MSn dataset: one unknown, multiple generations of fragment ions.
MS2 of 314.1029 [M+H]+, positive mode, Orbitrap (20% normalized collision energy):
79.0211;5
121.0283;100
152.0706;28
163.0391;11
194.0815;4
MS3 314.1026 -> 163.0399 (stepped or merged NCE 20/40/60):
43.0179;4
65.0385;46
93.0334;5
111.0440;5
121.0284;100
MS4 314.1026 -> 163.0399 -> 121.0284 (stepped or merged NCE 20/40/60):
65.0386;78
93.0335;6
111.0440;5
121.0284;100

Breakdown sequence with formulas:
C17H16NO5+ -(C8H9NO2)-> C9H7O3+ -(C2H2O)-> C7H5O2+
From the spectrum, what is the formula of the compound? C17H15NO5
Which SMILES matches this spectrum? CC(=O)Nc1ccc(OC2(C)OC(=O)c3ccccc3O2)cc1
Identify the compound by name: Parcetasal
